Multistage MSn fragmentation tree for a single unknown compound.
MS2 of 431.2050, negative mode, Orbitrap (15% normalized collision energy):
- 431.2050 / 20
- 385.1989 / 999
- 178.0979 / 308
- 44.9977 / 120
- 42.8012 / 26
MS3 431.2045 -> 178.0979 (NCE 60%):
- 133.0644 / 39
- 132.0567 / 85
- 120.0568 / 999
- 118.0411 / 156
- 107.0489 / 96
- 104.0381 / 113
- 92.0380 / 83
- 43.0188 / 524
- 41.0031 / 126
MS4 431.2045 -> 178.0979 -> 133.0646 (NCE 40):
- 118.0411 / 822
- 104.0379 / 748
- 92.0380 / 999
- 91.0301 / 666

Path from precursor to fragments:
C20H27N6O5- -(C11H15N3O4)-> C9H12N3O- -(C2H5O)-> C7H7N3-
ADDUCT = [M+HCOO]-
FORMULA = C19H26N6O3
SMILES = Cn1cc(C2OCCCC2NC(=O)Nc2ccc(N3CCOCC3)nc2)cn1
